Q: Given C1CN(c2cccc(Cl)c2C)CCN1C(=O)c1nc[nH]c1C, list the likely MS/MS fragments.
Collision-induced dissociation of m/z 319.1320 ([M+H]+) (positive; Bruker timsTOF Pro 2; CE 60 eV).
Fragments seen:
68.0133:37 | 81.0450:120 | 108.0557:45 | 109.0399:999 | 118.0652:50 | 132.0812:42 | 133.0889:74 | 168.0583:36
CCS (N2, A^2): 177.1
